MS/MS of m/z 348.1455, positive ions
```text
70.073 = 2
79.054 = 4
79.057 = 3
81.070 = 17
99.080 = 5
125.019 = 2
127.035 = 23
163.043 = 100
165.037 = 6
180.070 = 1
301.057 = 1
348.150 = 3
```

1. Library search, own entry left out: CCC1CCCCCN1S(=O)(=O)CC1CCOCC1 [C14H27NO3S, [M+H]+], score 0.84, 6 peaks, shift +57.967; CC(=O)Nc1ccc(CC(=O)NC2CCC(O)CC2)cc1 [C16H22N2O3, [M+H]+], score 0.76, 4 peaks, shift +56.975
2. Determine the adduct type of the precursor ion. [M+H]+
3. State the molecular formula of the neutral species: C16H23F2NO3S
4. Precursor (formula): C16H24F2NO3S+
5. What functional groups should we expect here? sulfonamide; benzene ring; aryl fluoride
6. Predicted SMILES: CC(CCc1ccc(F)c(F)c1)NS(=O)(=O)CC1CCOCC1
7. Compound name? N-[4-(3,4-difluorophenyl)butan-2-yl]-1-(oxan-4-yl)methanesulfonamide
8. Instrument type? Bruker timsTOF Pro 2
9. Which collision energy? stepped 20/40/60 eV
10. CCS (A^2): 177.1
